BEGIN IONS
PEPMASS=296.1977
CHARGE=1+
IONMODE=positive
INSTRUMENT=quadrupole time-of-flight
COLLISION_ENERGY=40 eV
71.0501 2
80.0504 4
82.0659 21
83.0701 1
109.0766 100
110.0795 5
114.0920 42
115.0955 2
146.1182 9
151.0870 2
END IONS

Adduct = [M+H]+
Formula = C15H25N3O3
Smiles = COCC1CC(OC)CN1C(=O)CCc1cnn(C)c1C
